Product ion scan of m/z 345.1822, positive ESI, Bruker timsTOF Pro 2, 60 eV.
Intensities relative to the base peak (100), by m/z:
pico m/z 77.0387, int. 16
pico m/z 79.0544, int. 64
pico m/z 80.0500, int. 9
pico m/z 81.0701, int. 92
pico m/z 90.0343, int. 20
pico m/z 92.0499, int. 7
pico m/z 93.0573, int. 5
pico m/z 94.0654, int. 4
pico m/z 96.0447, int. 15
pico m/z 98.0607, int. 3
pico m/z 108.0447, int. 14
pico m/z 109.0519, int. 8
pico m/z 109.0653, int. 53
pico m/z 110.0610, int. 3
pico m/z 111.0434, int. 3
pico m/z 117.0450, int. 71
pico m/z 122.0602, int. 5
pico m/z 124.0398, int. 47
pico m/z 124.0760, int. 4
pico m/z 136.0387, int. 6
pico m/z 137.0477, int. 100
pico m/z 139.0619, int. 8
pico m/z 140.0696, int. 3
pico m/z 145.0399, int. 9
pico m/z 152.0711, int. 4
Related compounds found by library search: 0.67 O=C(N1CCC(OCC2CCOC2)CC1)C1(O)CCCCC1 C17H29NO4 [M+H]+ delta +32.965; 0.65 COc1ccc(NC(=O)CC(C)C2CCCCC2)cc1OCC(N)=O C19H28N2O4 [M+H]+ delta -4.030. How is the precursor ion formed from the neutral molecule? [M+H]+. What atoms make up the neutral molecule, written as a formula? C19H24N2O4. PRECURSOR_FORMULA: C19H25N2O4+. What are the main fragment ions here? 137.0477 C7H7NO2+; 109.0653 C7H9O+; 90.0343 C6H4N+; 81.0701 C6H9+; 79.0544 C6H7+. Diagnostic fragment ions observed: 77.0387 = phenyl. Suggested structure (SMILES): COc1ccc(NC(=O)C2C3CCCC32)cc1OCC(=O)NC1CC1. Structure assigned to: N-{3-[(cyclopropylcarbamoyl)methoxy]-4-methoxyphenyl}bicyclo[3.1.0]hexane-6-carboxamide.
